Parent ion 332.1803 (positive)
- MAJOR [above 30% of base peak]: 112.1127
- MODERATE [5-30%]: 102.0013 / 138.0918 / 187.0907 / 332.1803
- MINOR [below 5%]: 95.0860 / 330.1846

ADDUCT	[M+H]+
NEUTRAL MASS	331.1718
FORMULA	C18H25N3OS
PRECURSOR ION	C18H26N3OS+
FRAGMENTS	112.1127 C7H14N+; 95.0860 C7H11+
SMILES	CC1CCN(CCSc2nnc(CC(C)c3ccccc3)o2)C1
INSTRUMENT	Bruker timsTOF Pro 2
COLLISION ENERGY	20/40/60 eV combined
CCS	178.4
